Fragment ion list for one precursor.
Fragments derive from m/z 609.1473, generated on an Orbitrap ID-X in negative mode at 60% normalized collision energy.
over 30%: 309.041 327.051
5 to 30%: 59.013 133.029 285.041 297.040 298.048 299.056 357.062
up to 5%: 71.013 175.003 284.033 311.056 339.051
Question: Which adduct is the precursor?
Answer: [M-H]-
Question: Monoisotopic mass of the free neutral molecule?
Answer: 610.1534
Question: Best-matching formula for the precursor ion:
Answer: C27H29O16-
Question: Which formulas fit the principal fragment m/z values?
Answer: 327.051 C17H11O7-; 309.041 C17H9O6-; 297.040 C16H9O6-
Question: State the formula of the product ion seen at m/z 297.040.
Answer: C16H9O6-
Question: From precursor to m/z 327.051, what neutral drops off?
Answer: C10H18O9
Question: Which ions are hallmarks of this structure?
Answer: 59.013 = acetate or sugar cross-ring ion
Question: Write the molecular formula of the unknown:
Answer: C27H30O16
Question: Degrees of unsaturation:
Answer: 13
Question: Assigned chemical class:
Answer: Flavonoids
Question: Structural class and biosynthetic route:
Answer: Shikimates and Phenylpropanoids / Flavonoids / Flavones
Question: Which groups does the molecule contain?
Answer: phenol, alcohol, glycoside, benzene ring
Question: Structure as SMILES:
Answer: O=c1cc(-c2ccc(O)c(O)c2)oc2c(C3OC(CO)C(O)C(O)C3OC3OC(CO)C(O)C(O)C3O)c(O)cc(O)c12
Question: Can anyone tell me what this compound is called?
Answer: 2''-O-beta-L-galactopyranosylorientin
Question: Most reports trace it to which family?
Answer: Ranunculaceae
